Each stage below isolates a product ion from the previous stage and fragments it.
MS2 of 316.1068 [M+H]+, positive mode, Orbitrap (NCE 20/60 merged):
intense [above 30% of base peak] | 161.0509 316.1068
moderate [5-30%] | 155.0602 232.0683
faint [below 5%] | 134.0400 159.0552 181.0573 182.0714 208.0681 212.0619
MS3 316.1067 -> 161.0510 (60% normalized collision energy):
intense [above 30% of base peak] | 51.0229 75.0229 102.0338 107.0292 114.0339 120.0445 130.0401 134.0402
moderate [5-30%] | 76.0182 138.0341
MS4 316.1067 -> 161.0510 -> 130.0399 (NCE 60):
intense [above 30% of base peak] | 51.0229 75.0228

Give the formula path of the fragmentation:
C14H14F4N3O+ -(C5H8F3NO)-> C9H6FN2+
Formula: C14H13F4N3O
Smiles: n1c(C(F)F)nc2ccccc2c1N1CCOC(C(F)F)C1
